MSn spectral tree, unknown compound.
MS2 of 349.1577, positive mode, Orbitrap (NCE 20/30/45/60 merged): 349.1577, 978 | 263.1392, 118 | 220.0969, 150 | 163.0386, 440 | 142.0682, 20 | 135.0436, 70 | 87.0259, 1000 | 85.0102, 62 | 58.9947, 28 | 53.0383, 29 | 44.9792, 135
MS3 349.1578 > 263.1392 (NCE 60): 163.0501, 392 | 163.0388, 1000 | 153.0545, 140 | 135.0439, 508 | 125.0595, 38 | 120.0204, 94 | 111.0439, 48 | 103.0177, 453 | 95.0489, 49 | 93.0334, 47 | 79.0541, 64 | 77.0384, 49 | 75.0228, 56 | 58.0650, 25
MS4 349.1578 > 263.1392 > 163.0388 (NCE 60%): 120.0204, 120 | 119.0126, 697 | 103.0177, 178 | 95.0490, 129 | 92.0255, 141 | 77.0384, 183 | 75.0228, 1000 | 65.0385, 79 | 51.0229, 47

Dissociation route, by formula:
C18H25N2O3S+ -(C4H6S)-> C14H19N2O3+ -(C5H12N2)-> C9H7O3+
1. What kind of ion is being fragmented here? [M+H]+
2. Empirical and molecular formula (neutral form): C18H24N2O3S
3. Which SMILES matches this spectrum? C(=O)(c1ccc(C(=O)OC)cc1)N1CCCN(C2CCSC2)CC1
